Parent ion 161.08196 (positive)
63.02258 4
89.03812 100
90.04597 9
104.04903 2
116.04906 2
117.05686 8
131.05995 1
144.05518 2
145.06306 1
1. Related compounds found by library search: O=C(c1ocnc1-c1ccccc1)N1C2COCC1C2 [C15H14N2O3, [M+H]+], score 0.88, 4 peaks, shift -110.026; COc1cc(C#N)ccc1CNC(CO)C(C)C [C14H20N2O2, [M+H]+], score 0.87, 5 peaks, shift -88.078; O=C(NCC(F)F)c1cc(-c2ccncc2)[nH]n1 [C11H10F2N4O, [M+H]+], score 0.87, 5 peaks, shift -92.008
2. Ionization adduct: [M+H]+
3. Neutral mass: 160.0749
4. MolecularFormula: C8H8N4
5. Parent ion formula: C8H9N4+
6. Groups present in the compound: benzene ring
7. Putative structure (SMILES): c12ccccc1cnnc2NN
8. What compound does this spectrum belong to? hydralazine
9. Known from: Achillea pseudopectinata, Achillea odorata
10. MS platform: Orbitrap ID-X
11. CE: NCE 60
